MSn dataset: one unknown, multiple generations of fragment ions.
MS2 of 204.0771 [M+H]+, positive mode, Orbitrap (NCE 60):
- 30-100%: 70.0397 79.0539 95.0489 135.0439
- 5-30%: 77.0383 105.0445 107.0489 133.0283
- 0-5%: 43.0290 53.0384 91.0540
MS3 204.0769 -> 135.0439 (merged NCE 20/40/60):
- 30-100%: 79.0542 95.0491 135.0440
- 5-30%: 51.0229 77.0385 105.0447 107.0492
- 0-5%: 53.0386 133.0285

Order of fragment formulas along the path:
C10H10N3O2+ -(C2H3N3)-> C8H7O2+
Deduce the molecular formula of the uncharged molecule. C10H9N3O2. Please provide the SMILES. n1cnn(Cc2ccccc2C(=O)O)c1.
